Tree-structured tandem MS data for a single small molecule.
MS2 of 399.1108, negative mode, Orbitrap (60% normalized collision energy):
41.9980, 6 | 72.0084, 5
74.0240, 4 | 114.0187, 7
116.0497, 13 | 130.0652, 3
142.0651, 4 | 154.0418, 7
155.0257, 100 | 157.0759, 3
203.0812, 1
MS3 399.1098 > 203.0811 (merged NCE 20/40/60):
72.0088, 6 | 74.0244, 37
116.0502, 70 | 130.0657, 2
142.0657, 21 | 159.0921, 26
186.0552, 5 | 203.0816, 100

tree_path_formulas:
C21H20ClN2O4- -(C10H9ClO2)-> C11H11N2O2-
adduct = [M-H]-
formula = C21H21ClN2O4
class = Organic acids and derivatives > Carboxylic acids and derivatives
smiles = c1c(OCC(=O)NC(Cc2c[nH]c3ccccc23)C(=O)O)cc(C)c(Cl)c1C
